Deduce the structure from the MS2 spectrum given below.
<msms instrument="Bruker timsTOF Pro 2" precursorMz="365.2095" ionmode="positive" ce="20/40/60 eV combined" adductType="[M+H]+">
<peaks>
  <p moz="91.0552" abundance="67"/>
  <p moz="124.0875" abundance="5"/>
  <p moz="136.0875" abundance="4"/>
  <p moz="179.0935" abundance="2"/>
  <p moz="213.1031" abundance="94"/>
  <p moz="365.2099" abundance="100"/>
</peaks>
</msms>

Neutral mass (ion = [M+H]+): 365.2095 - 1.0073 = 364.2022 Da.
Formula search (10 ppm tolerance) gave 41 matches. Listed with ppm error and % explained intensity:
C17H25FN6O2 -0.2 ppm, 100%
C18H29N4O2P -1.6 ppm, 100%
C12H26ClFN10 +2.1 ppm, 100%
C20H24N6O +2.9 ppm, 100%
C15H24F4N6 +6.5 ppm, 100%
Fragment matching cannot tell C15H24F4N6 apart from C20H24N6O; the correct formula is C20H24N6O (+2.9 ppm, RDBE 12).
Working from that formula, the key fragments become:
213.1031 C13H13N2O+, loss of C7H12N4
136.0875 C7H10N3+, loss of C13H15N3O
124.0875 C6H10N3+, loss of C14H15N3O
91.0552 C7H7+, loss of C13H18N6O; benzyl/tropylium
Which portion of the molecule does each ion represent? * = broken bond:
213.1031 *C(=O)c1cnn(Cc2ccccc2)c1CC
136.0875 *Cc1nnc2n1CCCC2
124.0875 *c1nnc2n1CCCC2
91.0552 *Cc1ccccc1
Identified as CCc1c(C(=O)NCc2nnc3n2CCCC3)cnn1Cc1ccccc1 (molecular formula C20H24N6O).
